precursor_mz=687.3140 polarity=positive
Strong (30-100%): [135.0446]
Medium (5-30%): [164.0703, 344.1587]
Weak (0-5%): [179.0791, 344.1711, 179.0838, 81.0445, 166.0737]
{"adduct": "[2M+H]+", "formula": "C18H21N3O4", "precursor_ion": "C36H43N6O8+", "fragments": "344.1587 C18H22N3O4+; 164.0703 C9H10NO2+; 135.0446 C8H7O2+", "diagnostic_ions": "135.0446 = methylenedioxybenzyl or methoxybenzoyl", "groups": "amide, benzene ring, pyrazole", "smiles": "CN(Cc1ccc2c(c1)OCO2)C(=O)C1CCCOC1c1cn[nH]c1", "instrument": "Bruker timsTOF Pro 2", "collision_energy": "60 eV", "ccs": "247.5"}
